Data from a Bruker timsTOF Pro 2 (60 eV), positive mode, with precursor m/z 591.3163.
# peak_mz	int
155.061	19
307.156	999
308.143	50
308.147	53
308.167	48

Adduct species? [2M+Na]+
Give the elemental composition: C16H20N4O
What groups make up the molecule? amide, aniline nitrogen, benzene ring, imidazole
Resolved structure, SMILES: C(C)c1nc(C(=O)N2CCN(CC)c3ccccc32)c[nH]1
